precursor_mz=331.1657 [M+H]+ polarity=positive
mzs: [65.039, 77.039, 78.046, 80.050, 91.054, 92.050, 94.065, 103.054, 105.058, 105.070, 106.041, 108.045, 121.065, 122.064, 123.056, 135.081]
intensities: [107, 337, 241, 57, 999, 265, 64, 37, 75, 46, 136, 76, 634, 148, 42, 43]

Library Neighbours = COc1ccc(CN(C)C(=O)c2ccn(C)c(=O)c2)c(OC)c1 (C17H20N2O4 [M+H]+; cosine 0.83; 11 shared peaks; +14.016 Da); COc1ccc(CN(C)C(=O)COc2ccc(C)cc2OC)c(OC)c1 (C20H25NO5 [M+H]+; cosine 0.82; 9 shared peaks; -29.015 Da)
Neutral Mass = 330.1580
Candidate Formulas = C18H22N2O4 (+1.4 ppm), C12H24F2N2O6 (-5.5 ppm), C11H19FN8O3 (+6.1 ppm), C11H27N2O7P (+8.6 ppm); 47 CHNOPSFCl formulas within 10 ppm
Formula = C18H22N2O4
Fragments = 121.065 C8H9O+; 108.045 C6H6NO+; 106.041 C7H6O+; 92.050 C6H6N+; 91.054 C7H7+; 78.046 C6H6+; 77.039 C6H5+; 65.039 C5H5+
Diagnostic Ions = 91.054 = benzyl/tropylium, 77.039 = phenyl
Smiles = O(Cc1cccc(OC)c1)C(C)C(=O)NCc1cccnc1OC
Instrument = Bruker timsTOF Pro 2
Collision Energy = 60 eV
Ccs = 171.5
